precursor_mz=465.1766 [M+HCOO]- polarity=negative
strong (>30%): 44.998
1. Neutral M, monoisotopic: 420.1784
2. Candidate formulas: C22H28O8 (0.0 ppm), C13H22F2N10O4 (-2.3 ppm), C21H31F3OS2 (+3.7 ppm), C12H29FN6O7S (-4.4 ppm); 75 CHNOPSFCl formulas within 5 ppm
3. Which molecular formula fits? C22H28O8
4. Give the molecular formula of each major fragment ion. 44.998 CHO2-
5. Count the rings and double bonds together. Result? 9
6. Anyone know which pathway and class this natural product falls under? Terpenoids / Diterpenoids / Colensane and Clerodane diterpenoids
7. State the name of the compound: Teumarin
8. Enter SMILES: CC(=O)OCC12C(O)CC(C)C3(CC(c4ccoc4)OC3=O)C1CC(O)CC21CO1
9. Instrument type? Orbitrap ID-X
10. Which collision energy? NCE 60
